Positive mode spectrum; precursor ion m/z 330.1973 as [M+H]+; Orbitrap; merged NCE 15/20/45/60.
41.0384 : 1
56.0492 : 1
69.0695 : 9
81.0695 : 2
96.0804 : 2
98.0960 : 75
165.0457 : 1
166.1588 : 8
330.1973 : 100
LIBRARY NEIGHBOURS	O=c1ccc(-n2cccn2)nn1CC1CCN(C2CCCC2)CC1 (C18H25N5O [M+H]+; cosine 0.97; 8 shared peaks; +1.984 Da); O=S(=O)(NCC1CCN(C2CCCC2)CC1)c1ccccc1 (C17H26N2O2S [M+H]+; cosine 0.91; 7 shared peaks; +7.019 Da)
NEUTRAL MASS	329.1903
CANDIDATE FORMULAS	C9H22F3N9O (+0.3 ppm), C19H24FN3O (-1.0 ppm), C11H28FN5O3S (+1.0 ppm), C11H26ClF2N7 (-1.8 ppm), C22H23N3 (+2.5 ppm); 11 CHNOPSFCl formulas within 5 ppm
FORMULA	C19H24FN3O
SMILES	O=c1c2ccc(F)cc2ncn1CC1CCN(C2CCCC2)CC1
